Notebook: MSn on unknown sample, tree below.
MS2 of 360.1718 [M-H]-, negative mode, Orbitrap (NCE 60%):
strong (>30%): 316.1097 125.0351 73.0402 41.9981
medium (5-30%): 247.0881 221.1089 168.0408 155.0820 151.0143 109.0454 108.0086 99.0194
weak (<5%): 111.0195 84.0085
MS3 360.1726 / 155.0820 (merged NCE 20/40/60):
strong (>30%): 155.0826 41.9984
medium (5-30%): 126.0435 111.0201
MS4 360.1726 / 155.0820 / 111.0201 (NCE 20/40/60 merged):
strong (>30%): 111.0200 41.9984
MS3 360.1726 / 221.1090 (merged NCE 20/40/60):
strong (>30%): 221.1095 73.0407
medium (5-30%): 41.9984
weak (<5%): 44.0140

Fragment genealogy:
C19H23FN3O3-, minus C12H12FNO gives C7H11N2O2-, minus C3H8 gives C4H3N2O2-
Formula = C19H24FN3O3
Smiles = CCC1(CC)NC(=O)N(CC(=O)NC2CCCc3ccc(F)cc32)C1=O
